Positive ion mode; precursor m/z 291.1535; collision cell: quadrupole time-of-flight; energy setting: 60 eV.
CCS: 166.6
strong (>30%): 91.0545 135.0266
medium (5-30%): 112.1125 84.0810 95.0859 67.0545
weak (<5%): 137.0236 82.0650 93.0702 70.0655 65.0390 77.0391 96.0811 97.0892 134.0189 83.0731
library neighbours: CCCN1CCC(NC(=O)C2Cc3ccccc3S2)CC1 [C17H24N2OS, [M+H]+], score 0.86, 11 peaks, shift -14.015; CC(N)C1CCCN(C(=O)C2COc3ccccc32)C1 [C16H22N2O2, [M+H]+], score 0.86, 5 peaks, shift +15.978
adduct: [M+H]+
candidate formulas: C13H23FN2O2S (-0.7 ppm), C16H22N2OS (+3.2 ppm), C13H18N6O2 (-10.0 ppm); 23 CHNOPSFCl formulas within 10 ppm
formula: C16H22N2OS
fragments: 135.0266 C8H7S+, 112.1125 C7H14N+, 95.0859 C7H11+, 93.0702 C7H9+, 91.0545 C7H7+, 84.0810 C5H10N+, 82.0650 C5H8N+, 67.0545 C5H7+
diagnostic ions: 91.0545 = benzyl/tropylium, 84.0810 = tetrahydropyridinium (piperidine type), 77.0391 = phenyl
name: 1-[1-(2,3-dihydro-1-benzothiophene-3-carbonyl)piperidin-2-yl]ethan-1-amine
smiles: CC(N)C1CCCCN1C(=O)C1CSc2ccccc21
